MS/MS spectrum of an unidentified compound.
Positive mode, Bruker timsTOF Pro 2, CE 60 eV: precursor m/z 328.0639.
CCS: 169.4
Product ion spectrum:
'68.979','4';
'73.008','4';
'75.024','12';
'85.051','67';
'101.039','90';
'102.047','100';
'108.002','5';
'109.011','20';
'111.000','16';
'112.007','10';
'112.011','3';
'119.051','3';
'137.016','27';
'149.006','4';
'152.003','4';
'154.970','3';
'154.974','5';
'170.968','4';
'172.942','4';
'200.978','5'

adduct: [M+H]+
formula: C12H14ClN5O2S
smiles: CN(Cc1nnn(C)n1)C1CS(=O)(=O)c2ccc(Cl)cc21
